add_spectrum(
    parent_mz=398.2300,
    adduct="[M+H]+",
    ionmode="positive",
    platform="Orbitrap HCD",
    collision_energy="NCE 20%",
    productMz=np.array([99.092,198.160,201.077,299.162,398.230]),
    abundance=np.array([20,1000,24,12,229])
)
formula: C20H27N7O2
precursor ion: C20H28N7O2+
smiles: c1ccc(CNC(=O)N2CCN(CC(=O)N3CCCC3)CC2)c(-n2ccnc2)n1
